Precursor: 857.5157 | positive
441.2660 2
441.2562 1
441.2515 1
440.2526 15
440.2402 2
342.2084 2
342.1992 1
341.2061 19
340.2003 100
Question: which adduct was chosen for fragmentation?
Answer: [2M+Na]+
Question: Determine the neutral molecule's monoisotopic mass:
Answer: 417.2628
Question: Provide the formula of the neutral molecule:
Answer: C23H35N3O4
Question: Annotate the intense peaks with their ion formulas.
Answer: 440.2526 C23H35N3NaO4+, 340.2003 C18H27N3NaO2+
Question: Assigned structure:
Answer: O1CCN(c2ccccc2CN(C)C(=O)C2CCCN(C(=O)OC(C)(C)C)C2)CC1
Question: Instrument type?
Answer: Bruker timsTOF Pro 2
Question: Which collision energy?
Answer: 60 eV
Question: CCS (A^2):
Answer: 289.5
